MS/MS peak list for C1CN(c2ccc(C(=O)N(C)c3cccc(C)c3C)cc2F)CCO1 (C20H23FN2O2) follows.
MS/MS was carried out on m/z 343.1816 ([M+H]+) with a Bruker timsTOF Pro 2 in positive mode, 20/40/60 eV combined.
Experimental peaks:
105.070  0.08
109.045  0.10 "C7H6F+"
122.041  0.04 "C7H5FN+"
134.097  0.12
136.056  0.05 "C8H7FN+"
137.064  0.05 "C8H8FN+"
162.092  0.14
164.051  0.09 "C9H7FNO+"
180.082  0.06 "C10H11FNO+"
208.077  1.00 "C11H11FNO2+"
299.156  0.04 "C18H20FN2O+"
343.183  0.95 "C20H24FN2O2+"
Collision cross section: 181.8
